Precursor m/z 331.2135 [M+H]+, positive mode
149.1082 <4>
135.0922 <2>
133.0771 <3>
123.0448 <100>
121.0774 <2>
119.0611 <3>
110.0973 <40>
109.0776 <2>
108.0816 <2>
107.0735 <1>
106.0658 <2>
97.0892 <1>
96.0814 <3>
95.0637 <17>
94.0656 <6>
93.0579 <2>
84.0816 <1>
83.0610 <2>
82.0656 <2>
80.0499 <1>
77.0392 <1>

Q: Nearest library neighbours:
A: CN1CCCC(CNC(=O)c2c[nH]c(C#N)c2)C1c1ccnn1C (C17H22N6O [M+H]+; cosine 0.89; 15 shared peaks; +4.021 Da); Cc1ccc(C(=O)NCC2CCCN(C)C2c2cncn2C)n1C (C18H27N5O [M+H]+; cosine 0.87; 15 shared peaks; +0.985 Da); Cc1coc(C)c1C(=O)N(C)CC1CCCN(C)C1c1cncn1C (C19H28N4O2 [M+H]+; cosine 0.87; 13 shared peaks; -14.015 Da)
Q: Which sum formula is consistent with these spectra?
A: C18H26N4O2
Q: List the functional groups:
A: amide, tertiary amine, piperidine, furan, pyrazole
Q: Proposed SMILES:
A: n1ccc(C2C(CNC(=O)c3c(C)coc3C)CCCN2C)n1C
Q: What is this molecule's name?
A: 2,4-dimethyl-N-{[(2R,3S)-1-methyl-2-(1-methyl-1H-pyrazol-5-yl)piperidin-3-yl]methyl}furan-3-carboxamide
Q: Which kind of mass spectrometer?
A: Bruker timsTOF Pro 2
Q: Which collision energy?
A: 60 eV
Q: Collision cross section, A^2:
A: 181.4
